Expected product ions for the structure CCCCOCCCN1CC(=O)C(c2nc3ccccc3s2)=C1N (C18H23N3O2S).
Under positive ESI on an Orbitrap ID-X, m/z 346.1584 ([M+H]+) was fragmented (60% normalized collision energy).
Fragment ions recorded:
146.061; 999 / 44.049; 478 C2H6N+ / 187.032; 475 C10H7N2S+ / 215.027; 223 C11H7N2OS+ / 70.065; 215 C4H8N+ / 72.080; 169 C4H10N+ / 128.050; 132 / 160.021; 127 C9H6NS+ / 175.032; 114 C9H7N2S+ / 272.086; 112 C14H14N3OS+ / 137.071; 98 C7H9N2O+ / 57.070; 95 C4H9+
